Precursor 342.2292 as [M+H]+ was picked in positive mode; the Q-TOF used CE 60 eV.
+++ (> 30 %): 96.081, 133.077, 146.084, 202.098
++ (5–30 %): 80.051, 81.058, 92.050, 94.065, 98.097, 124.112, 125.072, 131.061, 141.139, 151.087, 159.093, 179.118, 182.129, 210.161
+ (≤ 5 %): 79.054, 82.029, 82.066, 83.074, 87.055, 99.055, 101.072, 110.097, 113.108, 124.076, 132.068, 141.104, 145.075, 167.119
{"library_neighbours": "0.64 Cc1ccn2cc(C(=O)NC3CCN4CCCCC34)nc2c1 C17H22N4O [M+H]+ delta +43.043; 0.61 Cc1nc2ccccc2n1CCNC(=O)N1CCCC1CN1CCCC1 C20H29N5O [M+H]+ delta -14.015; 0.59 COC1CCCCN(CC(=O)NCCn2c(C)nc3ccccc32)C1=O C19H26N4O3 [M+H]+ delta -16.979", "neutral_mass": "341.2216", "formula": "C19H27N5O", "fragments": "202.098 C11H12N3O+; 146.084 C9H10N2+; 133.077 C8H9N2+; 98.097 C6H12N+; 96.081 C6H10N+", "smiles": "Cc1nc2ccccc2n1CCNC(=O)N1CCC2CCC(C1)N2C"}
